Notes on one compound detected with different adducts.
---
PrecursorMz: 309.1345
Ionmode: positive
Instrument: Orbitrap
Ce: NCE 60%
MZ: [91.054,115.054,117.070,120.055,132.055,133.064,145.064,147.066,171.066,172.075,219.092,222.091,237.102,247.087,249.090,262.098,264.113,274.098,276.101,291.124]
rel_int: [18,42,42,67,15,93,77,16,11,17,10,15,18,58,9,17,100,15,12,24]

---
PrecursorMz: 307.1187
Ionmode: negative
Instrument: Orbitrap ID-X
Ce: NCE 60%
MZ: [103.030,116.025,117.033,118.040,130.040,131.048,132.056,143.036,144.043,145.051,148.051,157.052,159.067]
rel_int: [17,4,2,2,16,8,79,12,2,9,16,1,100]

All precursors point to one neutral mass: 308.1272 from 309.1345 as [M+H]+; 308.1260 from 307.1187 as [M-H]-.
1. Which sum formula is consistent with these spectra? C17H16N4O2
2. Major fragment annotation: from the [M-H]- precursor, 159.067 C8H7N4-; 145.051 C7H5N4-; 143.036 C7H3N4-; 132.056 C7H6N3-; 130.040 C7H4N3-
3. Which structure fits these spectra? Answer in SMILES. OC(CNc1ncnc2ncccc12)c1ccc2c(c1)CCO2
